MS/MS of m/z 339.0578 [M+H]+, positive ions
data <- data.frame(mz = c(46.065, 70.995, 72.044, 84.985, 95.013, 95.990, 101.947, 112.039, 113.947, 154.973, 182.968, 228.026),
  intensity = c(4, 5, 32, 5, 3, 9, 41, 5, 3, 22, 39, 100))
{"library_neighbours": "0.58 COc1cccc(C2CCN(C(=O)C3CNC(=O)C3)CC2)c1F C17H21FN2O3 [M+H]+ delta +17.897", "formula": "C13H14N4O3S2", "smiles": "N(C(=S)NC(=O)c1ccco1)c1nc(C)c(C(=O)N(C)C)s1", "instrument": "Orbitrap ID-X, MSn scans merged into one pseudo-MS2", "collision_energy": "stepped or merged NCE 20/30/40/60"}
